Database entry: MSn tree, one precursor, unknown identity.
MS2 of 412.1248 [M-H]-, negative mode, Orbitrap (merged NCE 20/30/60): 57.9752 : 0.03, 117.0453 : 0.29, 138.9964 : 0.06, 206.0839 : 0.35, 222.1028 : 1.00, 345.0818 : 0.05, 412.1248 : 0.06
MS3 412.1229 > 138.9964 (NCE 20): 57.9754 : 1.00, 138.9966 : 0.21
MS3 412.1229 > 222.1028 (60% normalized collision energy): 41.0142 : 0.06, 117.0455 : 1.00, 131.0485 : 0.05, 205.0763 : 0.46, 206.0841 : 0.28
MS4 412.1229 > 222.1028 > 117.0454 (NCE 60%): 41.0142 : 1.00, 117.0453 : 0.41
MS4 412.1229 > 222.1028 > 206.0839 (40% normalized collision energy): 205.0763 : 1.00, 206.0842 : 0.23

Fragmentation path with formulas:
C23H18N5OS- -(C18H15N3)-> C5H3N2OS-
C23H18N5OS- -(C9H6N2OS)-> C14H12N3- -(C7H7N)-> C7H5N2-
C23H18N5OS- -(C9H6N2OS)-> C14H12N3- -(H2N)-> C14H10N2-
Which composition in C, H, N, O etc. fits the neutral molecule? C23H19N5OS
Proposed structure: O=C(Cc1csc(-n2cccc2)n1)NC(c1ccccc1)c1nc2ccccc2[nH]1
